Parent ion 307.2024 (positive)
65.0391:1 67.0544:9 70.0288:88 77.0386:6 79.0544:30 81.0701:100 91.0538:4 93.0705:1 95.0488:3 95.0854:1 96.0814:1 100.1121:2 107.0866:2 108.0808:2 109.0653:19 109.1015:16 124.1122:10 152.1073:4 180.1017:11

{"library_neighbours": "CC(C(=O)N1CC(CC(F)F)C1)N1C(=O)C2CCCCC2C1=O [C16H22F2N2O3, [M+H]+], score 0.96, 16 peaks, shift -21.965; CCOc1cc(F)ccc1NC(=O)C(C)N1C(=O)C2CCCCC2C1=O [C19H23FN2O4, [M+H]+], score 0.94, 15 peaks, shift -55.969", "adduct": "[M+H]+", "formula": "C17H26N2O3", "precursor_ion": "C17H27N2O3+", "fragments": "180.1017 C10H14NO2+; 124.1122 C8H14N+; 109.0653 C7H9O+; 81.0701 C6H9+; 79.0544 C6H7+; 77.0386 C6H5+; 70.0288 C3H4NO+; 67.0544 C5H7+", "smiles": "C=C(C)CN(CC)C(=O)C(C)N1C(=O)C2CCCCC2C1=O", "instrument": "Bruker timsTOF Pro 2", "collision_energy": "60 eV", "ccs": "170.1"}
